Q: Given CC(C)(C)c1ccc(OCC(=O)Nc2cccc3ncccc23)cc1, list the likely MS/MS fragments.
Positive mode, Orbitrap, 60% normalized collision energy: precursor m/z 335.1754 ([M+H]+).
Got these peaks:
185.0708:100 171.0553:3 157.0759:10 145.0759:6 144.0681:4 143.0728:8
